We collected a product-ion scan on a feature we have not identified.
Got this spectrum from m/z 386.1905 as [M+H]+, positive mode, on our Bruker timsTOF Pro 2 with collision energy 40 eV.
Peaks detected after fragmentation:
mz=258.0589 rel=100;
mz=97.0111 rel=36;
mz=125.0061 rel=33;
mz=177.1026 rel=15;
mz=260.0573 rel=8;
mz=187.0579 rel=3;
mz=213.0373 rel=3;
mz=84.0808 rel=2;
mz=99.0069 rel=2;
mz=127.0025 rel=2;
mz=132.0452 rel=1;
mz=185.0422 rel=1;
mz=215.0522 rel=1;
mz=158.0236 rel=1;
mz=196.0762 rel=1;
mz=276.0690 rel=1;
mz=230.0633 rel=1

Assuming [M+H]+, subtracting the adduct gives 386.1905 - 1.0073 = 385.1832 Da for the neutral.
Accurate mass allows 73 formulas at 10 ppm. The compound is C21H27N3O2S (+2.1 ppm, 10 rings plus double bonds).
Candidate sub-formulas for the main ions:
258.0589 C14H12NO2S+, loss of C7H16N2
177.1026 C10H13N2O+, loss of C11H15NOS
125.0061 C6H5OS+, loss of C15H23N3O
97.0111 C5H5S+, loss of C16H23N3O2
Structural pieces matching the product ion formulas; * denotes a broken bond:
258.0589 *Cc1ccc(C(=O)NCc2cccc(C(*)=O)c2)s1
177.1026 *NCc1cccc(C(=O)NCC)c1
125.0061 *Cc1ccc(C(*)=O)s1
97.0111 *Cc1ccc(*)s1
The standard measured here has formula C21H27N3O2S and structure CCNC(=O)c1cccc(CNC(=O)c2ccc(CN3CCCCC3)s2)c1.
